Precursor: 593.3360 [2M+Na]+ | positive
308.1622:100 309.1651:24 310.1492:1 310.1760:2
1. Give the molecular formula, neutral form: C18H23NO2
2. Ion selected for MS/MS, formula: C36H46N2NaO4+
3. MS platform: Bruker timsTOF Pro 2
4. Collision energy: stepped 20/40/60 eV
